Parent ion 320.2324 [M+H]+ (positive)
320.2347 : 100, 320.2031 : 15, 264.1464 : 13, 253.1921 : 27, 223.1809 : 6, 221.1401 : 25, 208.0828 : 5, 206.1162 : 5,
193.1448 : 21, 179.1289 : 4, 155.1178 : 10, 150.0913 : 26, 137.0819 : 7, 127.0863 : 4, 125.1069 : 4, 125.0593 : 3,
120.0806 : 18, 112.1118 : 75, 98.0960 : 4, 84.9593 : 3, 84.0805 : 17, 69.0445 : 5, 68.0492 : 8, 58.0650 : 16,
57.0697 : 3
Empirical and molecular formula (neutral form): C18H29N3O2
Product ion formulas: 221.1401 C13H19NO2+; 193.1448 C12H19NO+; 155.1178 C8H15N2O+; 150.0913 C9H12NO+; 120.0806 C8H10N+; 112.1118 C7H14N+; 84.0805 C5H10N+; 58.0650 C3H8N+
Any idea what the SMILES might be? CCN1CCCC1CNC(=O)CC1(n2cccc2)CCOCC1
Annotated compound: N-[(1-ethyl-2-pyrrolidinyl)methyl]-2-[4-(1H-pyrrol-1-yl)tetrahydro-2H-pyran-4-yl]acetamide
Instrument: Orbitrap ID-X
Collision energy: merged NCE 20/45/60
